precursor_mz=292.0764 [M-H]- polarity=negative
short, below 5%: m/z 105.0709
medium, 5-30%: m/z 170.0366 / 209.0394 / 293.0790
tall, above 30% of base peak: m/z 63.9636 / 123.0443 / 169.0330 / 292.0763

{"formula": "C13H15N3O3S", "fragments": "169.0330 C8H9O2S-, 63.9636 O2S-", "smiles": "Cc1cccc(CS(=O)(=O)Nc2noc(C3CC3)n2)c1", "instrument": "Bruker timsTOF Pro 2", "collision_energy": "stepped 20/40/60 eV", "ccs": "171.3"}
